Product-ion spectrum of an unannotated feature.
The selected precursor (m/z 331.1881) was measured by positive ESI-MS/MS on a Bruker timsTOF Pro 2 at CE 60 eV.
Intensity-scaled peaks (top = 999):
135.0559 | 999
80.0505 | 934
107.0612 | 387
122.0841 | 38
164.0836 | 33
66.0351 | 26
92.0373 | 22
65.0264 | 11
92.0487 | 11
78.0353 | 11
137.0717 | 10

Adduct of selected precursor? [M+H]+
Neutral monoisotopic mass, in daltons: 330.1804
Annotated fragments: 135.0559 C7H7N2O+, 107.0612 C6H7N2+, 80.0505 C5H6N+
Formula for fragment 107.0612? C6H7N2+
Single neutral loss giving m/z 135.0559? C9H16N4O
State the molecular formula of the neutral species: C16H22N6O2
Enter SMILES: CNc1ccc(C(=O)N2CCCC(c3nc(N(C)C)no3)C2)cn1
